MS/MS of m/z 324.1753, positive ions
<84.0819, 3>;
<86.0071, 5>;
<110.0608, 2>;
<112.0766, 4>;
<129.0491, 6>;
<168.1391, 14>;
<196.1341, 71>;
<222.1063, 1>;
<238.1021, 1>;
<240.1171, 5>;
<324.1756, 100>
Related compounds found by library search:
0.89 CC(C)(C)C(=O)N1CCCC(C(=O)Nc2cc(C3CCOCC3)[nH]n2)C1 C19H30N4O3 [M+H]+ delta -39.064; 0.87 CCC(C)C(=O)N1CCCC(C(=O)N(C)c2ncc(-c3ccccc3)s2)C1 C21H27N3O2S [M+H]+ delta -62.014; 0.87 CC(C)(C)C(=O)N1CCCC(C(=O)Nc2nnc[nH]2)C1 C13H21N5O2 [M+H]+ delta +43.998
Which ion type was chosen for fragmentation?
[M+H]+
Formula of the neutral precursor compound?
C16H25N3O2S
What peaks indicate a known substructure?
84.0819 = tetrahydropyridinium (piperidine type)
RDB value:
6
Structure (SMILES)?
CN(Cc1nccs1)C(=O)C1CCCN(C(=O)C(C)(C)C)C1
Instrument:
Bruker timsTOF Pro 2
Which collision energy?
stepped 20/40/60 eV
